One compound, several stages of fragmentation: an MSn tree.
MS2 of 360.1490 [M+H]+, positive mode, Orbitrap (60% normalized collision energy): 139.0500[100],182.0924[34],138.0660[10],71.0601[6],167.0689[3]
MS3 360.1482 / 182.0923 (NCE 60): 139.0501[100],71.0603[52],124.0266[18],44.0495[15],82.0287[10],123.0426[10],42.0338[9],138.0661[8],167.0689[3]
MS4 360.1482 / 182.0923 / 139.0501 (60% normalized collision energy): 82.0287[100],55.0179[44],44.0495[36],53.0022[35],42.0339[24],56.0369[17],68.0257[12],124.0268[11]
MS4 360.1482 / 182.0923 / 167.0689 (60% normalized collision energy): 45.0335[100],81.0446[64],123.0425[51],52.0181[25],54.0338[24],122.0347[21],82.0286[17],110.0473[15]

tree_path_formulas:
C17H22N5O2S+, minus C9H10N2S gives C8H12N3O2+, minus C2H5N gives C6H7N2O2+
C17H22N5O2S+, minus C9H10N2S gives C8H12N3O2+, minus CH3 gives C7H9N3O2+
formula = C17H21N5O2S
smiles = n1(C)cc(C(=O)NCCn2nc(C)c(-c3cccs3)c2C)c(OC)n1
